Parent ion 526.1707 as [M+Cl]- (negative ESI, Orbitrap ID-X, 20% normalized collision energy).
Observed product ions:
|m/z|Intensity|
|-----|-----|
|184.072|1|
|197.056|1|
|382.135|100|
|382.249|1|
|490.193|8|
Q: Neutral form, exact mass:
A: 491.2016
Q: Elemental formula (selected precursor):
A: C22H29ClN5O8-
Q: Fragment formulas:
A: 490.193 C22H28N5O8-, 382.135 C15H20N5O7-
Q: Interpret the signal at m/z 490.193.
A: C22H28N5O8-
Q: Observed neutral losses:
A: ClH (hydrogen chloride) to 490.193
Q: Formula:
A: C22H29N5O8
Q: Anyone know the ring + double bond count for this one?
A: 11
Q: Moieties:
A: ester, amide, carbamate, benzene ring
Q: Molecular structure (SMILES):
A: O=C(N)CN(NC(=O)C(C)NC(=O)C(C)NC(=O)OCc1ccccc1)C(=O)C=CC(=O)OCC
